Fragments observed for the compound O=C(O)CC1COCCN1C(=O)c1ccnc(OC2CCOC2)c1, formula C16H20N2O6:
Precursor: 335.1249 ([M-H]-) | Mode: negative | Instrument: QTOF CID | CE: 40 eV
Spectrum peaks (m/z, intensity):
[164.0722,999](C9H10NO2-) [93.0228,505](C5H3NO-) [233.0936,189](C12H13N2O3-) [94.0305,111](C5H4NO-) [163.0518,37](C8H7N2O2-) [134.0613,20](C8H8NO-)
CCS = 178.2
